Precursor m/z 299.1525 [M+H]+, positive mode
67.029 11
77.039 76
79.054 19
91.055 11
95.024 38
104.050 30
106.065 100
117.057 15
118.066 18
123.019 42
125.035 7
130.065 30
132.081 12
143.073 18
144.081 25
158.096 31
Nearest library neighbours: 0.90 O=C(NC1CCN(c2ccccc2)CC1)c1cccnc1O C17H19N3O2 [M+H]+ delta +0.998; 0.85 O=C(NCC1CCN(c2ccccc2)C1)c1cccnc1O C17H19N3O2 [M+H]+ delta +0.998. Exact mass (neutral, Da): 298.1430. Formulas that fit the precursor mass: C8H23ClN8S (-0.9 ppm), C13H22N4O2S (-3.8 ppm), C10H24Cl2N6 (+4.3 ppm), C13H27FO2S2 (+5.3 ppm), C16H18N4O2 (+7.5 ppm); 29 CHNOPSFCl formulas within 10 ppm. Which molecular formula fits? C16H18N4O2. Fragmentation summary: 158.096 C11H12N+; 123.019 C5H3N2O2+; 106.065 C7H8N+; 95.024 C4H3N2O+; 77.039 C6H5+. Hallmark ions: 77.039 = phenyl. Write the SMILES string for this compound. O=C(NCC1CCN(c2ccccc2)C1)c1ccc(=O)[nH]n1. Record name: 6-oxo-N-[(1-phenylpyrrolidin-3-yl)methyl]-1,6-dihydropyridazine-3-carboxamide. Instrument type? Bruker timsTOF Pro 2. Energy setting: 60 eV. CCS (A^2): 170.4.
